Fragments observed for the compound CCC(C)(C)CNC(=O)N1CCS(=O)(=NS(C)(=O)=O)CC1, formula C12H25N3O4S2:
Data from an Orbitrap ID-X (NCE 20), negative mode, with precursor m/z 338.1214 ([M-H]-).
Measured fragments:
78.9854, 4 = CH3O2S-; 93.9963, 52; 140.9555, 14 = CH3NO3S2-; 141.9632, 4 = CH4NO3S2-; 211.0209, 100 = C5H11N2O3S2-; 338.1210, 19 = C12H24N3O4S2-
